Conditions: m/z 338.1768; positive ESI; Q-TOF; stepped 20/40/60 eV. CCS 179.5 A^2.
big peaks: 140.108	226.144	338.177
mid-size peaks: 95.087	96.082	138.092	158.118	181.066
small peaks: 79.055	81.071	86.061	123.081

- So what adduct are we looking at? [M+H]+
- Give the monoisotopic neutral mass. 337.1689
- Formula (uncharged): C18H24FNO4
- Equivalents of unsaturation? 7
- SMILES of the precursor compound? O=C(O)CCC1CCCN(C(=O)CCCOc2ccccc2F)C1
